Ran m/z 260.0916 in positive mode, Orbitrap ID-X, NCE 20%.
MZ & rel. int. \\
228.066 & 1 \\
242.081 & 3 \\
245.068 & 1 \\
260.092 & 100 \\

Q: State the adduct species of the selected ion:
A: [M+H]+
Q: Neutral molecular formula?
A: C14H13NO4
Q: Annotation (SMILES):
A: COc1ccc(C)cc1-n1cc(C(=O)O)ccc1=O
Q: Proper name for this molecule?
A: 1-(2-methoxy-5-methylphenyl)-6-oxo-1,6-dihydropyridine-3-carboxylic acid
